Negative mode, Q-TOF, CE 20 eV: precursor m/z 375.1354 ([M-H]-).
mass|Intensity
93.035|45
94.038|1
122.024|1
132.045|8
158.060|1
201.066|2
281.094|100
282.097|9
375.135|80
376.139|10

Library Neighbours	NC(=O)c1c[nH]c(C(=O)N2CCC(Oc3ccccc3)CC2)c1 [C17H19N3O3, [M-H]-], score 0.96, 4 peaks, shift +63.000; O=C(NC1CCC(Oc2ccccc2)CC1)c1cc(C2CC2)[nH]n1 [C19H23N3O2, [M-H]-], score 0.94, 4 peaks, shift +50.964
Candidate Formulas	C22H20N2O4 (+1.0 ppm), C19H27ClF2OS (-3.3 ppm), C16H21N6O3P (+3.7 ppm), C27H20O2 (-9.7 ppm); 114 CHNOPSFCl formulas within 10 ppm
Formula	C22H20N2O4
Smiles	O=C(NCCN1C(=O)Cc2ccccc21)c1occc1COc1ccccc1
